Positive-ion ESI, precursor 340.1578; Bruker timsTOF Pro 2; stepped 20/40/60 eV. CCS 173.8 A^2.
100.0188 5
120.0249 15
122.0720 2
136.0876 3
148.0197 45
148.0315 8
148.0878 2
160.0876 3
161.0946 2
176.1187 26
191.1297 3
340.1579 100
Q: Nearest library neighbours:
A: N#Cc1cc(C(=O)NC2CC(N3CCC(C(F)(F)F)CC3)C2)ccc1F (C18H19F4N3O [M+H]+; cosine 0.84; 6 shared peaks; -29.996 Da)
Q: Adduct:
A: [M+H]+
Q: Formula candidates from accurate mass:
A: C15H27F2NOS2 (+0.9 ppm), C10H20ClF2N9 (+2.1 ppm), C18H18FN5O (+2.9 ppm), C13H25NO9 (-7.1 ppm), C9H22ClN9O3 (-8.5 ppm); 41 CHNOPSFCl formulas within 10 ppm
Q: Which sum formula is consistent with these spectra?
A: C18H18FN5O
Q: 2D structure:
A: N#Cc1c(F)cccc1C(=O)N1CCCC(c2n[nH]c(C3CC3)n2)C1
